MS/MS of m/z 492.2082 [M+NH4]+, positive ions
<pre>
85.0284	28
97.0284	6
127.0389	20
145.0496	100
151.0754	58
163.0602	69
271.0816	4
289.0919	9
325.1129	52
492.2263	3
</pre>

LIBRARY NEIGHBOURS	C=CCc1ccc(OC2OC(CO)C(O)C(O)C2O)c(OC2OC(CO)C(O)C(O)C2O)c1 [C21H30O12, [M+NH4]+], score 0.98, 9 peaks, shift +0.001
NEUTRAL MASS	474.1737
CANDIDATE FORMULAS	C18H30F4N4O2S2 (-0.5 ppm), C18H31FO13 (-1.0 ppm), C21H30O12 (+1.4 ppm), C20H32Cl2N6OS (+1.8 ppm), C24H28F2N4S2 (+4.3 ppm); 149 CHNOPSFCl formulas within 5 ppm
FORMULA	C21H30O12
PRECURSOR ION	C21H34NO12+
RDBE	7
CLASS	Carbohydrates and carbohydrate conjugates
SMILES	C=CCc1ccc(OC2OC(COC3OC(CO)C(O)C(O)C3O)C(O)C(O)C2O)c(O)c1
INSTRUMENT	Orbitrap ID-X
COLLISION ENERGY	NCE 15%
